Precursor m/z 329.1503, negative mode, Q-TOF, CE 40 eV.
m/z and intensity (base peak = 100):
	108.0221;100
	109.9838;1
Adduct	[M-H]-
Neutral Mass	330.1580
Candidate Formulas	C18H22N2O4 (-1.2 ppm), C9H24FN6O4P (-1.5 ppm), C17H25F2O2P (+4.7 ppm), C16H19FN6O (-8.7 ppm); 48 CHNOPSFCl formulas within 10 ppm
Formula	C18H22N2O4
Fragments	108.0221 C6H4O2-
Smiles	CCOc1ccc(OCCNC(=O)Cn2cccc(C)c2=O)cc1
